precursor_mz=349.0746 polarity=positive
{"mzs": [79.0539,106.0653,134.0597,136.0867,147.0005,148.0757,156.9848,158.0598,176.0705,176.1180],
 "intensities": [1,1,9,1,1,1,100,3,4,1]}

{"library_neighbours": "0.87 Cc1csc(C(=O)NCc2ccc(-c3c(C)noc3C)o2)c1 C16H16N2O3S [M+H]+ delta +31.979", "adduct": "[M+H]+", "neutral_mass": "348.0677", "formula": "C17H14ClFN2O3", "fragments": "176.0705 C10H10NO2+; 156.9848 C7H3ClFO+; 134.0597 C8H8NO+", "smiles": "Cc1noc(C)c1-c1ccc(CNC(=O)c2c(F)cccc2Cl)o1", "instrument": "Orbitrap ID-X", "collision_energy": "NCE 60"}
